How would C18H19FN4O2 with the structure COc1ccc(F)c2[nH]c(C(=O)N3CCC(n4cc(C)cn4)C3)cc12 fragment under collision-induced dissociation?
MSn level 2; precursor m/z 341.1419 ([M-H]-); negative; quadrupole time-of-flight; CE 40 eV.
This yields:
81.0469 : 471
148.0200 : 25 <C8H3FNO->
149.0282 : 330
176.0153 : 98 <C9H3FNO2->
177.0227 : 39
218.0492 : 23 <C11H7FN2O2->
243.0575 : 616 <C13H8FN2O2->
244.0654 : 999 <C13H9FN2O2->
326.1196 : 414 <C17H15FN4O2->
Collision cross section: 184.5
